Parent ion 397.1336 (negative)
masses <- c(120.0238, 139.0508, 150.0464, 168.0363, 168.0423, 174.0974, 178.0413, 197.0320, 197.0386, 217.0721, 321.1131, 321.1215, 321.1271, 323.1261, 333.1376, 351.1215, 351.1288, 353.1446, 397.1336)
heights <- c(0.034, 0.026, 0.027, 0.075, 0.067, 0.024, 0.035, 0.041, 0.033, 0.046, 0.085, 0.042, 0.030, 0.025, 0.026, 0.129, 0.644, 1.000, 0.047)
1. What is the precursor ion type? [M+HCOO]-
2. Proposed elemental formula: C16H18F2N4O3
3. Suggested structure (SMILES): O=C(c1ccc2nnc(C(F)F)n2c1)N1CCOC2(CCOCC2)C1
4. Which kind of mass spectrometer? Bruker timsTOF Pro 2
5. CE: stepped 20/40/60 eV
6. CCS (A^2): 186.5
